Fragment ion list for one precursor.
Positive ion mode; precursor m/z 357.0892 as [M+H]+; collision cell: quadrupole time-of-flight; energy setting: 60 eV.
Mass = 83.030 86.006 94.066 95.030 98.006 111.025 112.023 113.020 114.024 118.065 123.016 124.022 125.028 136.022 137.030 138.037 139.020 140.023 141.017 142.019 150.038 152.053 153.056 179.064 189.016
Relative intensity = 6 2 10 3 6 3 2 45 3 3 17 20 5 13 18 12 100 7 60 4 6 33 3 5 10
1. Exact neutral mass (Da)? 356.0806
2. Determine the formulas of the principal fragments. 152.053 C8H10NS+; 139.020 C7H4FO2+; 137.030 C7H7NS+; 124.022 C6H6NS+; 113.020 C6H3F2+
3. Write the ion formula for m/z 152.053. C8H10NS+
4. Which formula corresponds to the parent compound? C16H15F3N2O2S
5. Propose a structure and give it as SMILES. O=C(c1c(F)cccc1OC(F)F)N1CCC(c2nccs2)CC1
